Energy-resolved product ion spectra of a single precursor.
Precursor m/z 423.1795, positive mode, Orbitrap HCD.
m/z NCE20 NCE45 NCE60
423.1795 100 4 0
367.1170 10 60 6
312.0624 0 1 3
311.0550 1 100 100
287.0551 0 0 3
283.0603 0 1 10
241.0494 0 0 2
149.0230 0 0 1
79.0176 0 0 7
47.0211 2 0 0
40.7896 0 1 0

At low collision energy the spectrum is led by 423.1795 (C25H27O6+); at high energy, 311.0550 (C17H11O6+) takes over.
Which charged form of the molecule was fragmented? [M+H]+. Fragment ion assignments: 367.1170 C21H19O6+; 311.0550 C17H11O6+; 283.0603 C16H11O5+. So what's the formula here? C25H26O6. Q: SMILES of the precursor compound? CC(C)=CCc1cc(-c2cc(=O)c3c(O)cc(O)c(CC=C(C)C)c3o2)cc(O)c1O. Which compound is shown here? Epimedokoreanin B.
